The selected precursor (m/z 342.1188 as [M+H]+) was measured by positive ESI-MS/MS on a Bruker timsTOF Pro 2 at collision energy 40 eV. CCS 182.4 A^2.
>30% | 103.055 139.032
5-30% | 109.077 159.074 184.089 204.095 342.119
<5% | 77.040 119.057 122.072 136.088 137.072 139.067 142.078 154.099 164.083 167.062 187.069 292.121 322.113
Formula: C16H18ClF2N3O
Smiles: Cc1nn(C(F)F)c(C)c1CC(=O)NC(C)c1ccc(Cl)cc1
